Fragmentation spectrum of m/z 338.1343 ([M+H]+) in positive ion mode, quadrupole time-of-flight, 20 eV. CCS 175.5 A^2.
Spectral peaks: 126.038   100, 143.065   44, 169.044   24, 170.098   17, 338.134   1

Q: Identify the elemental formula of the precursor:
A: C16H21FN3O2S+
Q: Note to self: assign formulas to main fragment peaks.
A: 170.098 C9H13FNO+
Q: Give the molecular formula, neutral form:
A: C16H20FN3O2S
Q: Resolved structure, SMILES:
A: Cc1cnc(C(C)NC(=O)NC(C)COc2ccccc2F)s1
Q: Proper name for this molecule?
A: 1-[1-(2-fluorophenoxy)propan-2-yl]-3-[1-(5-methyl-1,3-thiazol-2-yl)ethyl]urea
